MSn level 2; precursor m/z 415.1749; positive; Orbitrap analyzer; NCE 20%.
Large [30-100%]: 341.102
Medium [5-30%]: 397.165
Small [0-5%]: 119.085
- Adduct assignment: [M+H]+
- Exact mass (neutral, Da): 414.1679
- Give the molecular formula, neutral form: C23H26O7
- Exercise: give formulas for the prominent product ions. 397.165 C23H25O6+; 341.102 C19H17O6+
- What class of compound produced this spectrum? Organoheterocyclic compounds / Benzopyrans
- Structure, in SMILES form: CC(C)=CCc1c(O)cc2oc3cc(O)c(O)c(CCC(C)(C)O)c3c(=O)c2c1O
- Give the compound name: Garcinone C
- Literature-reported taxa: Garcinia mangostana, Garcinia xipshuanbannaensis
